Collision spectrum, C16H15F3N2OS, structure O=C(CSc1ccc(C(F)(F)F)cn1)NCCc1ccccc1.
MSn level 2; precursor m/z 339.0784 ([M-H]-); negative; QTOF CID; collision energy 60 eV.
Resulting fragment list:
126.0174 24
130.9765 5
151.9972 56 C7H3FNS-
157.9874 14 C6H2F2NS-
162.0173 32
172.0033 82 C7H4F2NS-
172.0083 15
177.9943 100 C6H3F3NS-
CCS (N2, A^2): 175.9
